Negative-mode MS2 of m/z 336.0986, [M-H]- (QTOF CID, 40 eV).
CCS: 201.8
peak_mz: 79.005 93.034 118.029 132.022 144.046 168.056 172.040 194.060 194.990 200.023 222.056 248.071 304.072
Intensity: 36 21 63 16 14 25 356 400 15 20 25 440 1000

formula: C18H15N3O4
smiles: COC(=O)c1n[nH]cc1NC(=O)c1ccc(Oc2ccccc2)cc1
